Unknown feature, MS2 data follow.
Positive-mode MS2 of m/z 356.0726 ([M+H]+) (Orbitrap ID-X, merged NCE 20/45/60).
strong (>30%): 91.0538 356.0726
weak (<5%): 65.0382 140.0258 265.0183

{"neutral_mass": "355.0658", "precursor_ion": "C17H15ClN5S+", "fragments": "91.0538 C7H7+", "diagnostic_ions": "91.0538 = benzyl/tropylium", "formula": "C17H14ClN5S", "rdbe": "13", "groups": "aniline nitrogen, thioether, benzene ring, aryl chloride", "smiles": "Clc1cccc(N2C=Nn3c(nnc3SCc3ccccc3)C2)c1"}
